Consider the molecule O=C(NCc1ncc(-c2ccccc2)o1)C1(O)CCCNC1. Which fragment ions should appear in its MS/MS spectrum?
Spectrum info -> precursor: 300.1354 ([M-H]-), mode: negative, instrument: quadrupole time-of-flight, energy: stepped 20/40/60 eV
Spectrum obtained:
| m/z | rel. int. | ion |
|---|---|---|
| 65.9993 | 35 | C3NO- |
| 98.0612 | 74 | C5H8NO- |
| 102.0354 | 162 |  |
| 126.0341 | 43 | C9H4N- |
| 144.0457 | 615 | C9H6NO- |
| 173.0717 | 162 | C10H9N2O- |
| 201.0669 | 38 | C11H9N2O2- |
| 300.1351 | 999 | C16H18N3O3- |
CCS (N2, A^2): 176.1
